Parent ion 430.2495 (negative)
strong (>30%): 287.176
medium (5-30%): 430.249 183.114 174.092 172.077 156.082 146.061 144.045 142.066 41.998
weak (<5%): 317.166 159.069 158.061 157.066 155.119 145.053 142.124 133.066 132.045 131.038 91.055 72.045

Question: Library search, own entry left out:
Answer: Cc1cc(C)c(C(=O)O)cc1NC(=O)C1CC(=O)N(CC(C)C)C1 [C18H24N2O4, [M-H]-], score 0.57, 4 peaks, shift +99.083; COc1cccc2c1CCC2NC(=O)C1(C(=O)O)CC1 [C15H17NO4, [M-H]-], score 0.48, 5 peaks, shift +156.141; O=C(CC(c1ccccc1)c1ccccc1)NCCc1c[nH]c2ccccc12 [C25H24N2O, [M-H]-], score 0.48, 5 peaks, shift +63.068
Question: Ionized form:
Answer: [M-H]-
Question: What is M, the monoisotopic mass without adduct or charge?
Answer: 431.2573
Question: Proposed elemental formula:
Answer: C27H33N3O2
Question: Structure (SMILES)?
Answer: CC(C)CCNC(=O)C1(C)CCc2ccccc2C(=O)N1CCc1c[nH]c2ccccc12
Question: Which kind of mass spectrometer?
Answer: Orbitrap ID-X, MSn scans merged into one pseudo-MS2
Question: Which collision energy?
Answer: stepped or merged NCE 20/30/40/60
